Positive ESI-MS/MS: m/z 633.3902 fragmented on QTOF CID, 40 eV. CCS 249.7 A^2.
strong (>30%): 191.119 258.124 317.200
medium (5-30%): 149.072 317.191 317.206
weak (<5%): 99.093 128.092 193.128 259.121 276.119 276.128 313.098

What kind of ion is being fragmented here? [2M+H]+. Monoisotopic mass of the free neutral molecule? 316.1899. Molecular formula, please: C17H24N4O2. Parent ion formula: C34H49N8O4+. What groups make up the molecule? amide; aniline nitrogen; benzene ring. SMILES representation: CCCCc1noc(CNc2cccc(C(=O)NC(C)C)c2)n1.
